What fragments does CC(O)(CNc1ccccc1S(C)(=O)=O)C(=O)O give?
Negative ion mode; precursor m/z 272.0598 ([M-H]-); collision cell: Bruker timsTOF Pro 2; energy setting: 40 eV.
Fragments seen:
Minor, up to 5%	63.962 / 90.034 / 92.050 / 118.066 / 208.044
Intermediate, 5 to 30%	91.043
Dominant, over 30%	78.986 / 107.038 / 155.005 / 170.028
